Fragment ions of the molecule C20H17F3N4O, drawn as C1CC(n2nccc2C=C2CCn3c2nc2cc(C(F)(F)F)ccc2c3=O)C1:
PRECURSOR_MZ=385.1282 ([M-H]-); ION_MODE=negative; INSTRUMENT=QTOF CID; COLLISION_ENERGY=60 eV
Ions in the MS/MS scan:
strong (>30%): 250.035 315.062
medium (5-30%): 251.043 [C12H6F3N2O-] 263.043 277.061 288.053 341.066 [C17H8F3N4O-] 357.095 [C18H12F3N4O-]
CCS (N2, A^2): 195.5
